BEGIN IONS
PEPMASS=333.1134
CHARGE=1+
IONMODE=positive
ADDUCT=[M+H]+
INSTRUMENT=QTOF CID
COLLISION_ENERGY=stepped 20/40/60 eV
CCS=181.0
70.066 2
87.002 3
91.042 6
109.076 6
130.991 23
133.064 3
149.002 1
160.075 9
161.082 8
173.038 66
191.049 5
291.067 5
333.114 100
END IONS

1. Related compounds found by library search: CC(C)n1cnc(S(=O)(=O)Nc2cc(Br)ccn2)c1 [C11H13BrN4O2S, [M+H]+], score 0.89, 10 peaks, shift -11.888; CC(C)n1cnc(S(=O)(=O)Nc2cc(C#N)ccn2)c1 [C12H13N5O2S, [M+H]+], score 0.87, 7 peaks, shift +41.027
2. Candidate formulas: C14H16N6O2S (+1.7 ppm), C13H26ClFO2S2 (+4.4 ppm), C10H18F2N2O8 (+9.0 ppm); 81 CHNOPSFCl formulas within 10 ppm
3. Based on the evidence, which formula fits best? C14H16N6O2S
4. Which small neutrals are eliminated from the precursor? C3H6 (propene) to 291.067
5. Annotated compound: N-(1-phenyl-1H-1,2,4-triazol-3-yl)-1-(propan-2-yl)-1H-imidazole-4-sulfonamide
6. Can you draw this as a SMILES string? c1c(S(=O)(=O)Nc2ncn(-c3ccccc3)n2)ncn1C(C)C
